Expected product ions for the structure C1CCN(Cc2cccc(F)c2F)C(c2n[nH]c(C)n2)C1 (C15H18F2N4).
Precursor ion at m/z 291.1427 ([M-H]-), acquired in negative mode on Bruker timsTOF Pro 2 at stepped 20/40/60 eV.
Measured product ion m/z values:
93.015/93 108.057/105 113.020/116 121.064/23 177.115/51 210.101/44 211.111/61 223.099/32 230.110/68 251.131/999 271.137/210 291.144/272
CCS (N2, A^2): 169.2
